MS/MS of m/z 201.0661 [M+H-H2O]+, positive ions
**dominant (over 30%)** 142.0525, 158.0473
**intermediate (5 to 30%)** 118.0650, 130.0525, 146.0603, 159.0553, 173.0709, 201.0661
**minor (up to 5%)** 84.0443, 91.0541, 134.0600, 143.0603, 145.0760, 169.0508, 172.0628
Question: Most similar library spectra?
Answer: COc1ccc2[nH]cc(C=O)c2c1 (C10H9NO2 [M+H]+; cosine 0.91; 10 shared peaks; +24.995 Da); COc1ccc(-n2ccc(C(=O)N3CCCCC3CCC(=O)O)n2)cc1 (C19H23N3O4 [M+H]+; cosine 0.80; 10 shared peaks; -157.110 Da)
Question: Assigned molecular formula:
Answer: C11H10N2O3
Question: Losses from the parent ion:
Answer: CO (carbon monoxide) to 173.0709
Question: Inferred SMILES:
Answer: O(C)c1ccc(-n2ccc(C(=O)O)n2)cc1
Question: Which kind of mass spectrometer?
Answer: Orbitrap ID-X
Question: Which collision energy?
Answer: NCE 30%
